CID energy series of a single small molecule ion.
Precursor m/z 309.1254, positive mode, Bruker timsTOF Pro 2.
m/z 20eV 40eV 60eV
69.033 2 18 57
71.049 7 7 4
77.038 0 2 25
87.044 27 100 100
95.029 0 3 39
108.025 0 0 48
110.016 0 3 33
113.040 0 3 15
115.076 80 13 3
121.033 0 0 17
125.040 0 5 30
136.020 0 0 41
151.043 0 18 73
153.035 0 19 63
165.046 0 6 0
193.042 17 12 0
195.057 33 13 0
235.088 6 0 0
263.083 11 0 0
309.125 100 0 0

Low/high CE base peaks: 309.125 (C15H18FN2O4+) / 87.044 (C4H7O2+).
adduct	[M+H]+
formula	C15H17FN2O4
smiles	c1ccc(OC)c(F)c1-c1nnc(C2(OCC)CCOC2)o1
name	2-(3-ethoxyoxolan-3-yl)-5-(2-fluoro-3-methoxyphenyl)-1,3,4-oxadiazole
